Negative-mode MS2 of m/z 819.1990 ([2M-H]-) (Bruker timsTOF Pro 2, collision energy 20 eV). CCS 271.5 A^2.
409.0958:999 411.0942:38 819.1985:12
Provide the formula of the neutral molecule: C22H19ClN2O4
